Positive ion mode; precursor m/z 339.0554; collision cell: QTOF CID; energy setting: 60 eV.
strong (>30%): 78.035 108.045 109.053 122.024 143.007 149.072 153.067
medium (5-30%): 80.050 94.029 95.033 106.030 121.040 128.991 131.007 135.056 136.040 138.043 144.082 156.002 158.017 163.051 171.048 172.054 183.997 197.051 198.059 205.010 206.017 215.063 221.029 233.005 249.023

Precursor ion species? [M+H]+. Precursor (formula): C15H13ClFN2O4+. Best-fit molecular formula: C15H12ClFN2O4. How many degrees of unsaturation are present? 10. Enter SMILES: COc1ccc(C(=O)NC(C(=O)O)c2ccc(Cl)c(F)c2)cn1.
